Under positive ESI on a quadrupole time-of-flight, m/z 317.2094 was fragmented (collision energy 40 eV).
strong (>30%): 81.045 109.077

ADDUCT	[M+H]+
FORMULA	C16H24N6O
FRAGMENTS	109.077 C6H9N2+, 81.045 C4H5N2+
SMILES	CCn1cc(CN2CCCN(C(=O)c3ccnn3C)CC2)cn1
